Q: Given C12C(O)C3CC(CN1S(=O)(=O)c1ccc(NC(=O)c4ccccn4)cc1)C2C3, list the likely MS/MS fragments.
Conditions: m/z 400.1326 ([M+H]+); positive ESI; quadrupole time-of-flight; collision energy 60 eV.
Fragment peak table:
short (≤ 5 %): [93.0343 [C6H5O+], 81.0705 [C6H9+], 122.0973 [C8H12N+], 117.0581, 141.0577, 111.1045 [C7H13N+], 68.0503, 196.0632, 127.0548]
medium (5–30 %): [142.0654, 138.0919 [C8H12NO+], 106.0293 [C6H4NO+], 110.0969 [C7H12N+], 115.0549, 80.0499 [C5H6N+], 167.0605 [C11H7N2+]]
tall (> 30 %): [197.0719 [C12H9N2O+], 169.0767 [C11H9N2+], 168.0687, 78.0343 [C5H4N+]]
Ion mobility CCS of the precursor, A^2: 195.4
